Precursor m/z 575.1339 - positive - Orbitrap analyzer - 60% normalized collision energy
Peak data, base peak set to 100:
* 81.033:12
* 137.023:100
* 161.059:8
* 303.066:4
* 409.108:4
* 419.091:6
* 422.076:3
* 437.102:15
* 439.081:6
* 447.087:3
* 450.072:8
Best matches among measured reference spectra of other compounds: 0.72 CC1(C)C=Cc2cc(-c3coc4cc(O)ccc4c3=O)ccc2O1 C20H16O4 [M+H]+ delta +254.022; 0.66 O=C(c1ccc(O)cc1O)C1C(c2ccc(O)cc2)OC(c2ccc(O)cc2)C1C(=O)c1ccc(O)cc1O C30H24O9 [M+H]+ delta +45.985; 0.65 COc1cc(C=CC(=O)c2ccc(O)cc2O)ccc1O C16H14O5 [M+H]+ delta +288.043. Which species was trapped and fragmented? [M+H-H2O]+. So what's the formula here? C34H24O10. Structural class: 2-arylbenzofuran flavonoids. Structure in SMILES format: CC12CC(c3ccc(O)cc3O1)C13OC1(c1ccc(O)cc1O)Oc1cc(-c4cc5ccc(O)cc5o4)cc(O)c1C3C2=O. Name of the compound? Mulberrofuran q.
